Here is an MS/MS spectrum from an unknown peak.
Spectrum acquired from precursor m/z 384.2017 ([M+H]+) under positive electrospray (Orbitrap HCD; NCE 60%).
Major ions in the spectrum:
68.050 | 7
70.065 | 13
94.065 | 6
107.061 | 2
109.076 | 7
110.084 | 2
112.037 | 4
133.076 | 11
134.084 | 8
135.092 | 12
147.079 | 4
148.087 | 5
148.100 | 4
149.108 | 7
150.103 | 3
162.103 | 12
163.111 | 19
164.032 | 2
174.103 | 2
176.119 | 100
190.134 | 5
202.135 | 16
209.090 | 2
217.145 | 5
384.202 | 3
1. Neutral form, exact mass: 383.1933
2. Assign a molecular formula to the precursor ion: C18H25F3N5O+
3. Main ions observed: 176.119 C10H14N3+; 162.103 C9H12N3+; 70.065 C4H8N+
4. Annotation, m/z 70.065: C4H8N+
5. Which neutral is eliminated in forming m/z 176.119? C8H11F3N2O
6. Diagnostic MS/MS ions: 70.065 = pyrrolinium (proline/pyrrolidine immonium)
7. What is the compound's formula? C18H24F3N5O
8. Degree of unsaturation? 8
9. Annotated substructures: lactam, tertiary amine, aniline nitrogen, piperazine, pyrimidine, trifluoromethyl
10. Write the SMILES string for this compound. Cc1cc(N2CCN(C3CCN(CC(F)(F)F)C3=O)CC2)nc(C2CC2)n1
